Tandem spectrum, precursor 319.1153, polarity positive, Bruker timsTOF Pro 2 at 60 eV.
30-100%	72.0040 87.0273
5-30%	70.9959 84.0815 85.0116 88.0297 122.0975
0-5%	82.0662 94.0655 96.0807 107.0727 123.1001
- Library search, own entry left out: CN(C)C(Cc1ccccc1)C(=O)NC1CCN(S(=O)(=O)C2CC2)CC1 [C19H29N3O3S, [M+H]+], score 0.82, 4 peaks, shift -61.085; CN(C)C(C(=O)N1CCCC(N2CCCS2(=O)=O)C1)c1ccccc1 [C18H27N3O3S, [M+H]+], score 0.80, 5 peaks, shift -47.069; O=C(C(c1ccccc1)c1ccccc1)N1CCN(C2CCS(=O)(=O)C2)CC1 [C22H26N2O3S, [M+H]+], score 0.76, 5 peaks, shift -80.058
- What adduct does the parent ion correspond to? [M+H]+
- Predicted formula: C13H22N2O3S2
- Characteristic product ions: 84.0815 = tetrahydropyridinium (piperidine type)
- RDBE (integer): 4
- Annotated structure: CSC1(C(=O)N2CCCC(N3CCCS3(=O)=O)C2)CC1
